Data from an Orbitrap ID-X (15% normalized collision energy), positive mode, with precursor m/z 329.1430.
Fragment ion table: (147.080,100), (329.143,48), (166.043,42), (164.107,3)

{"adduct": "[M+H]+", "neutral_mass": "328.1358", "formula": "C17H20N4OS", "fragments": "166.043 C7H8N3S+, 147.080 C10H11O+", "name": "N-[(4,6-dimethylpyrimidin-2-yl)carbamothioyl]-4-(propan-2-yl)benzamide", "smiles": "Cc1cc(C)nc(NC(=S)NC(=O)c2ccc(C(C)C)cc2)n1"}
